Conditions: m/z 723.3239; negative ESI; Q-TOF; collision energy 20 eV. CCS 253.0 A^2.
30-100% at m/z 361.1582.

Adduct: [2M-H]-
Formula: C16H24F2N2O5
Fragments: 361.1582 C16H23F2N2O5-
